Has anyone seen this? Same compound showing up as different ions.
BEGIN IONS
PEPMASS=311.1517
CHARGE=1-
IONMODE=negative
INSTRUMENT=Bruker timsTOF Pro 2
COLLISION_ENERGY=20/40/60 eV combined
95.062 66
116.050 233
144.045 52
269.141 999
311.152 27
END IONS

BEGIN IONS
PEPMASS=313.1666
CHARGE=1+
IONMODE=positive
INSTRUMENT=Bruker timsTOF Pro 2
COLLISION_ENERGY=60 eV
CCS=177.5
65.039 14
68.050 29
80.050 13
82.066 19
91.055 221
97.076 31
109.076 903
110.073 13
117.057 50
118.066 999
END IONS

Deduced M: 312.1590 from 311.1517 as [M-H]-; 312.1593 from 313.1666 as [M+H]+.
1. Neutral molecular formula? C17H20N4O2
2. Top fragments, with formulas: from the [M+H]+ precursor, 118.066 C8H8N+; 117.057 C8H7N+; 109.076 C6H9N2+; 97.076 C5H9N2+; 91.055 C7H7+
3. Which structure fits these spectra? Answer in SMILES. CC(=O)N1c2ccccc2CC1C(=O)NCc1cc(C)nn1C
